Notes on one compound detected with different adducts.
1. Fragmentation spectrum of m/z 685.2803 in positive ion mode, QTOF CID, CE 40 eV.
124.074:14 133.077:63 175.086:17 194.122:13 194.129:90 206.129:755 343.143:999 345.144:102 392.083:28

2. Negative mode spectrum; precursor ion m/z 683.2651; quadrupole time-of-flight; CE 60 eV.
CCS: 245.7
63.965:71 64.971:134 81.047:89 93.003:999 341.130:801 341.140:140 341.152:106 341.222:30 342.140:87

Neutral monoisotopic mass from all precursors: 342.1365 from 685.2803 as [2M+H]+, 342.1362 from 683.2651 as [2M-H]-.
From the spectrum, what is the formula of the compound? C14H22N4O4S. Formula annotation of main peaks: from the [2M-H]- precursor, 93.003 C2H5O2S-, 81.047 C4H5N2-, 64.971 HO2S-. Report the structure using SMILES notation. CN1C(=O)CCC(CNS(=O)(=O)C2COC2)C1c1cnn(C)c1.
